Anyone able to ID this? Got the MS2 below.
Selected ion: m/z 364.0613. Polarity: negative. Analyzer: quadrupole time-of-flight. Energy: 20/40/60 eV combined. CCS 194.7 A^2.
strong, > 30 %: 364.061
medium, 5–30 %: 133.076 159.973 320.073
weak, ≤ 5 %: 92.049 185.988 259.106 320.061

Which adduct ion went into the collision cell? [M-H]-. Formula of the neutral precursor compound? C17H17Cl2N3O2. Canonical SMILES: O=C(O)c1cccnc1CN1CCN(c2ccc(Cl)cc2Cl)CC1.
